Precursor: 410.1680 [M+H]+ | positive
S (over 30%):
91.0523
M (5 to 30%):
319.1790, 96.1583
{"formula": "C20H22F3N3O3", "smiles": "O=C(NCC1(c2ccc(C(F)(F)F)cc2)CC1)Nc1cc(C2CCOCC2)on1", "instrument": "Bruker timsTOF Pro 2", "collision_energy": "60 eV", "ccs": "261.8"}
